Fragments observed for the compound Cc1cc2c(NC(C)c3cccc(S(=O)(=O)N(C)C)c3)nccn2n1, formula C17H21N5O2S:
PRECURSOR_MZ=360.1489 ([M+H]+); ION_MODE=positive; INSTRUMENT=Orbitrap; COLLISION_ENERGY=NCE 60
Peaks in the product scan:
strong (>30%): 79.054 105.070 149.082
medium (5-30%): 95.049 103.054 108.055 120.056 122.071 132.056
weak (<5%): 81.045 95.060 121.065 134.059 150.066 169.032
